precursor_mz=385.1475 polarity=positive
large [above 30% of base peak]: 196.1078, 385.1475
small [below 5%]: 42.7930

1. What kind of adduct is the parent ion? [M+H]+
2. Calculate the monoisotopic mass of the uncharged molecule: 384.1409
3. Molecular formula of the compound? C17H19F3N4O3
4. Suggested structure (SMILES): CN1C(=O)NC2(CCN(CC(=O)Nc3ccccc3C(F)(F)F)CC2)C1=O
5. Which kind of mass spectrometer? Orbitrap ID-X
6. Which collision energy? NCE 20
